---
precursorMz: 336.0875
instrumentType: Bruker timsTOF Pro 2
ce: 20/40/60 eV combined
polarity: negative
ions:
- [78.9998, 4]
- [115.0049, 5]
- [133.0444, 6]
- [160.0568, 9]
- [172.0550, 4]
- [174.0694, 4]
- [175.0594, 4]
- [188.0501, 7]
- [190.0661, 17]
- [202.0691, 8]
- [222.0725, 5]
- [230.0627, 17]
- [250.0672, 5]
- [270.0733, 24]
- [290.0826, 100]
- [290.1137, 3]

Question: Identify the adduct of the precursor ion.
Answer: [M+HCOO]-
Question: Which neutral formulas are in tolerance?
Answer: C10H17N3O5S (+1.4 ppm), C10H15ClFN5O2 (-1.8 ppm), C13H13F4NO2 (+3.6 ppm); 44 CHNOPSFCl formulas within 10 ppm
Question: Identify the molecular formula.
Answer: C13H13F4NO2
Question: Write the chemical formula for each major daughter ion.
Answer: 290.0826 C13H12F4NO2-; 270.0733 C13H11F3NO2-; 230.0627 C13H9FNO2-
Question: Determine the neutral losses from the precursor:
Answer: CH2O2 (formic acid from the adduct) to 290.0826
Question: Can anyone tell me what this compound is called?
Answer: N-[2-(3-fluorophenyl)cyclopropyl]-2-(2,2,2-trifluoroethoxy)acetamide
Question: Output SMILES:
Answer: FC(F)(F)COCC(=O)NC1CC1c1cccc(F)c1
